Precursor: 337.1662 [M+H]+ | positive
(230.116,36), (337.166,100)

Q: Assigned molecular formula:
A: C19H20N4O2
Q: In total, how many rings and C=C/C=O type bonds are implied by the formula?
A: 12
Q: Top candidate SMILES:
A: C1CCCN1c1cc(-c2noc(COc3cccc(C)c3)n2)ccn1
Q: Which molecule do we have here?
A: 4-{5-[(3-METHYLPHENOXY)METHYL]-1,2,4-OXADIAZOL-3-YL}-2-(PYRROLIDIN-1-YL)PYRIDINE
Q: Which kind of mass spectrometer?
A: Orbitrap ID-X
Q: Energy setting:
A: NCE 20
